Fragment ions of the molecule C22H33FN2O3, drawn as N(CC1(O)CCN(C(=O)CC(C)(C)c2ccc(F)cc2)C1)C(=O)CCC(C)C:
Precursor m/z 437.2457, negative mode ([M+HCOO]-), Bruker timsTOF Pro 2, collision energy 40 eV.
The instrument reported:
abundant, over 30% at m/z 114.0927 [C6H12NO-] / 177.0728 [C11H10FO-] / 182.1187 [C10H16NO2-] / 208.1150 [C12H15FNO-] / 213.1609 [C11H21N2O2-] / 373.2307 [C22H30FN2O2-].
less abundant, 5 to 30% at m/z 195.1498 [C11H19N2O-] / 391.2408 [C22H32FN2O3-].
Collision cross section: 204.6
